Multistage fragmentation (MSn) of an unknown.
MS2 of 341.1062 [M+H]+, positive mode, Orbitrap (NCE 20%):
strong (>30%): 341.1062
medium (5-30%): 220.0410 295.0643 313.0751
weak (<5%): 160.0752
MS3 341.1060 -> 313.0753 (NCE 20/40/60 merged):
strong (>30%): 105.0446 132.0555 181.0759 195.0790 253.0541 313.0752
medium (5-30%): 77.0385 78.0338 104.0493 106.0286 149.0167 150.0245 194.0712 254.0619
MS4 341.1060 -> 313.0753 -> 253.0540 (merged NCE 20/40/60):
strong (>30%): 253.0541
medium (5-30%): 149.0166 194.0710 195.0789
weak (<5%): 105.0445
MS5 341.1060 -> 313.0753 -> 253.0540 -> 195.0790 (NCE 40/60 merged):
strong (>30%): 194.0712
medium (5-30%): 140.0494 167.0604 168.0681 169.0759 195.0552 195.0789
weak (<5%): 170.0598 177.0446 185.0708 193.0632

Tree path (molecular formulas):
C17H17N4O2S+ -(C2H4)-> C15H13N4O2S+ -(C2H4O2)-> C13H9N4S+
1. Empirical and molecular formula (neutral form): C17H16N4O2S
2. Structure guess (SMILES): CCOC(=O)CSc1nnc(-c2cccnc2)n1-c1ccccc1
